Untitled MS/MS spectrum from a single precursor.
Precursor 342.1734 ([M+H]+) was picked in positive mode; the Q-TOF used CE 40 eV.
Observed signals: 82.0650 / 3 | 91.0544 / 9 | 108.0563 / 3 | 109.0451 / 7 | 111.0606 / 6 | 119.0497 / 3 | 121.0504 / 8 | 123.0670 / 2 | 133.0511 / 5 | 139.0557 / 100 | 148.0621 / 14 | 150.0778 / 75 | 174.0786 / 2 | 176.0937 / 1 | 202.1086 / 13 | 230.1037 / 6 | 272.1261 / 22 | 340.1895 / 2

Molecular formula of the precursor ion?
C18H21FN5O+
Give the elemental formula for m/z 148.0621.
C6H6N5+
Molecular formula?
C18H20FN5O
Unsaturation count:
11
Best-matching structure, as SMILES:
CC(Nc1ncnc2c1ncn2C)c1ccc(OCC2CC2)c(F)c1
